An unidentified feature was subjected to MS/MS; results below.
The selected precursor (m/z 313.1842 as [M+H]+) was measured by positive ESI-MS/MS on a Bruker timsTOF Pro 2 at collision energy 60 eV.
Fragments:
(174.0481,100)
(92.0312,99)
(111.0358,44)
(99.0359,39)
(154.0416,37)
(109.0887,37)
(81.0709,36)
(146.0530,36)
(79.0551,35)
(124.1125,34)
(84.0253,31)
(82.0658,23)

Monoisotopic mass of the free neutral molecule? 312.1762
Which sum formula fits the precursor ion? C15H23F2N4O+
For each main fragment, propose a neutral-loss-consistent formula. 174.0481 C6H6F2N3O+, 154.0416 C6H5FN3O+, 146.0530 C5H6F2N3+, 111.0358 C5H4FN2+, 81.0709 C6H9+
Any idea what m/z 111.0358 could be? C5H4FN2+
Precursor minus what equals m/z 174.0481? C9H17N
Molecular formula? C15H22F2N4O
Sum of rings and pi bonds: 6
Structural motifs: urea, pyrazole
SMILES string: CC(C)(C)C1=CCN(C(=O)Nc2cnn(CC(F)F)c2)CC1
